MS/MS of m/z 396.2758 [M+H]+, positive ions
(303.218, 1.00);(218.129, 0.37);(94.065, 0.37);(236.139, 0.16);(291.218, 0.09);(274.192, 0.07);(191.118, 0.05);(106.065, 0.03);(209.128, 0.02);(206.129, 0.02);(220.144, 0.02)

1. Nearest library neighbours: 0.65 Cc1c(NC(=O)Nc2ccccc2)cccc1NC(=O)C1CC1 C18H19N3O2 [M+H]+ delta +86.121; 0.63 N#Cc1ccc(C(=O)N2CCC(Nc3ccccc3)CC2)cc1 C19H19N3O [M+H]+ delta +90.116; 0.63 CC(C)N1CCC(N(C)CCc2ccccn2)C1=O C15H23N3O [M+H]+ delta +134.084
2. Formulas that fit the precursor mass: C23H33N5O (0.0 ppm), C15H35ClFN9 (-0.7 ppm), C23H41NS2 (+1.2 ppm); 12 CHNOPSFCl formulas within 5 ppm
3. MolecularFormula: C23H33N5O
4. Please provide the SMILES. CCCn1nc(C(=O)N2CCCCC2)c2c1CCC(NCCc1ccncc1)C2
5. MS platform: Orbitrap ID-X
6. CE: 30% (normalized)
